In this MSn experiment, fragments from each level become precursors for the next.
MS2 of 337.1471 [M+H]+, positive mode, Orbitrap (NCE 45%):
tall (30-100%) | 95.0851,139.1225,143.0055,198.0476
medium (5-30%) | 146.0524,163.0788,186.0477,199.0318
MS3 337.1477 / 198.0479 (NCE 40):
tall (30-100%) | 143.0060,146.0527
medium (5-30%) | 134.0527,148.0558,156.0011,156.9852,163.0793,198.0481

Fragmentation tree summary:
C18H23ClFN2O+, minus C8H13NO gives C10H10ClFN+
What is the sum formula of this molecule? C18H22ClFN2O. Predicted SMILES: CC1(C#N)CCC(NC2CCOC2c2ccc(Cl)c(F)c2)CC1.
